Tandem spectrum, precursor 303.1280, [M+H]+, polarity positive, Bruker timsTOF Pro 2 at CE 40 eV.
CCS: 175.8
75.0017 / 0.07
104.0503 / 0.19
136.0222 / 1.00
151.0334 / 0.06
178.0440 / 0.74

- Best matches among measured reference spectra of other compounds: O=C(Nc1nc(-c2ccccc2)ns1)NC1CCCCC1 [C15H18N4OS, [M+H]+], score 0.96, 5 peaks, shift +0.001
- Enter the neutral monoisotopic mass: 302.1201
- Candidate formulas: C15H18N4OS (+2.0 ppm), C14H20ClFN2O2 (+3.3 ppm), C9H21Cl2FN6 (+6.1 ppm), C11H18N4O6 (-6.3 ppm); 40 CHNOPSFCl formulas within 10 ppm
- Formula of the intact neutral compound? C15H18N4OS
- State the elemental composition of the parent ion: C15H19N4OS+
- Fragment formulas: 178.0440 C8H8N3S+
- SMILES: CC1CCCC1NC(=O)Nc1nc(-c2ccccc2)ns1
